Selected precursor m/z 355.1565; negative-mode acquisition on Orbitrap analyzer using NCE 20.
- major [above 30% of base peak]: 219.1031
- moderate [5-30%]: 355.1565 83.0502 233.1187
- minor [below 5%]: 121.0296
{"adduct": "[M-H]-", "formula": "C21H24O5", "class": "Phenylpropanoids and polyketides > Diarylheptanoids", "smiles": "COc1cc(CCC=CC(=O)CCc2ccc(O)c(OC)c2)ccc1O", "name": "Gingerenone A", "main_genus": "Zingiber"}
